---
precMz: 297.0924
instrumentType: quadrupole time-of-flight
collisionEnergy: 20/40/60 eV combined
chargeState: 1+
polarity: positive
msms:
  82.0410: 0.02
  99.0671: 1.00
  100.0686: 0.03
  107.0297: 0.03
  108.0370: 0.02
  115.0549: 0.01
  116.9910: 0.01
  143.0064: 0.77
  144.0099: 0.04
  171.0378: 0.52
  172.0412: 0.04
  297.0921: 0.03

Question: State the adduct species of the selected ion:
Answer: [M+H]+
Question: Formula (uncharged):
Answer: C13H14ClFN4O
Question: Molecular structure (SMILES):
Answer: Cc1nc(NC(=O)C(C)(C)c2ccc(Cl)cc2F)n[nH]1
Question: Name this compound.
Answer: 2-(4-chloro-2-fluorophenyl)-2-methyl-N-(5-methyl-1H-1,2,4-triazol-3-yl)propanamide
